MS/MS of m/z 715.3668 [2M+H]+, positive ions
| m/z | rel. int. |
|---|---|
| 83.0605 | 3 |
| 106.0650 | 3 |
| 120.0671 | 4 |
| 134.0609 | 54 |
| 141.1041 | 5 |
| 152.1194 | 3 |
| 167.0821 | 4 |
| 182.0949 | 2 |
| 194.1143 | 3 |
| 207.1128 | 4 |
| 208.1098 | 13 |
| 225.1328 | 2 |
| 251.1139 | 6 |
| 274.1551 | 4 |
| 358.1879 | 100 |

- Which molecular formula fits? C18H23N5O3
- What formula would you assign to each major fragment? 358.1879 C18H24N5O3+, 208.1098 C10H14N3O2+, 134.0609 C8H8NO+
- Canonical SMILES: Cc1noc(C2CN(C3CN(C(=O)Cc4ccncc4C)C3)CCO2)n1
- Instrument: Bruker timsTOF Pro 2
- Collision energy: 60 eV
- CCS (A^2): 260.6
